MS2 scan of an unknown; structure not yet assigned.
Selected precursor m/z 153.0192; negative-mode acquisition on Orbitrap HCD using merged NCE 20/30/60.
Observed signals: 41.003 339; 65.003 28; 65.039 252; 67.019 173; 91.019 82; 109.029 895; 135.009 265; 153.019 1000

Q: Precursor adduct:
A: [M-H]-
Q: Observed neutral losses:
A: H2O (water) to 135.009, CO2 (carbon dioxide) to 109.029
Q: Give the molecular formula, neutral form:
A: C7H6O4
Q: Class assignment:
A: Benzenoids > Benzene and substituted derivatives > Benzoic acids and derivatives
Q: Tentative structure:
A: O=C(O)c1c(O)cccc1O
Q: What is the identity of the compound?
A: 2,6-DIHYDROXYBENZOIC ACID
